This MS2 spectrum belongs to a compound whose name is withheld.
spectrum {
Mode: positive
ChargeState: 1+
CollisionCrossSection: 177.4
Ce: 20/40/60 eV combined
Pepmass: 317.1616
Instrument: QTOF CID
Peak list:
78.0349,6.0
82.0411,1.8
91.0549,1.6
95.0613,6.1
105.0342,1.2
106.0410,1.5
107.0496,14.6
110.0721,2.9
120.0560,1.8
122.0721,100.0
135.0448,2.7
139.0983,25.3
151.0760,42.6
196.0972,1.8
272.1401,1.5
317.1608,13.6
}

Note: [M+H]+ assumed; M = 317.1616 - 1.0073 = 316.1543 Da.
With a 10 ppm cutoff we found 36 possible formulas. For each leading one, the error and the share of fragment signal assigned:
C9H20N10OS +0.3 ppm, 100%
C13H21FN4O4 -1.1 ppm, 100%
C16H20N4O3 +2.5 ppm, 100%
C14H25N2O4P -2.8 ppm, 100%
C11H21ClN8O +5.2 ppm, 100%
Tie-break: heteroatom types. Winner C16H20N4O3 (+2.5 ppm, RDBE 9); runner-up C9H20N10OS needs more element kinds.
Major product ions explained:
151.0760 C9H11O2+, loss of C7H10N4O
139.0983 C6H11N4+, loss of C10H10O3
122.0721 C6H8N3+, loss of C10H13NO3
107.0496 C7H7O+, loss of C9H14N4O2; hydroxybenzyl
78.0349 C5H4N+, loss of C11H17N3O3
Substructures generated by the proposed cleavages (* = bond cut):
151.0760 *Cc1ccc(OC)c(OC)c1
139.0983 *NC1(c2nnc[nH]2)CCC1
122.0721 *C1(c2nnc[nH]2)CCC1
What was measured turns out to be COc1ccc(CC(=O)NC2(c3nnc[nH]3)CCC2)cc1OC, i.e. C16H20N4O3.
